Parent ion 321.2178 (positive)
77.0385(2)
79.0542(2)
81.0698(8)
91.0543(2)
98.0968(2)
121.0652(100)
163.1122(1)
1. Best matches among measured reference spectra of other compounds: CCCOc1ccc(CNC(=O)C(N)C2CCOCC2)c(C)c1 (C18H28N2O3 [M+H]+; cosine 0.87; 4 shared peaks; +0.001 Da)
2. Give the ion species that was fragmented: [M+H]+
3. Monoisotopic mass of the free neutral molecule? 320.2100
4. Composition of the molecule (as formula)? C18H28N2O3
5. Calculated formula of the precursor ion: C18H29N2O3+
6. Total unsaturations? 6
7. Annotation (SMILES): COc1ccc(CCC(C)NC(=O)NC2CCC(O)CC2)cc1
8. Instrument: Bruker timsTOF Pro 2
9. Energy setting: 40 eV
10. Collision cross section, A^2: 177.5
